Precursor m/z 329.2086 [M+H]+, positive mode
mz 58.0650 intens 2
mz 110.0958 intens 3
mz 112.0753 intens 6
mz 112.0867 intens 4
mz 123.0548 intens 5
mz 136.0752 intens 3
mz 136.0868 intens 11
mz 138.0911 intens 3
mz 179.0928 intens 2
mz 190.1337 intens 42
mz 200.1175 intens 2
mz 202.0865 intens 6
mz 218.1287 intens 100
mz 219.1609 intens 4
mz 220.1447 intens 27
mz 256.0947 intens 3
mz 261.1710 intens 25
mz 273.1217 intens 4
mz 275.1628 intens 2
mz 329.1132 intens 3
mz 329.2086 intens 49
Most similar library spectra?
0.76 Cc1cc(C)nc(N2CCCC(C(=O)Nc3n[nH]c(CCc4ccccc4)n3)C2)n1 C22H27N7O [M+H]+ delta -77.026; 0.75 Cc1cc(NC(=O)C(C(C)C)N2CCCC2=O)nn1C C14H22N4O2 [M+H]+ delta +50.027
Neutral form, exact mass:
328.2012
Formulas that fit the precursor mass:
C17H24N6O (+0.5 ppm), C9H28N8O3S (+2.5 ppm), C16H28F4O2 (-3.7 ppm), C12H24F4N6 (+4.5 ppm), C15H29N4O2P (-4.5 ppm); 12 CHNOPSFCl formulas within 5 ppm
Neutral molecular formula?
C17H24N6O
Calculated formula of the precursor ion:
C17H25N6O+
Which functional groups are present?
amide, piperidine, pyrazole, pyrimidine
Give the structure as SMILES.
c1(C)cc(C)nc(N2CCC(C(=O)NCCn3cccn3)CC2)n1
Instrument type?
Orbitrap ID-X
Collision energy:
NCE 30
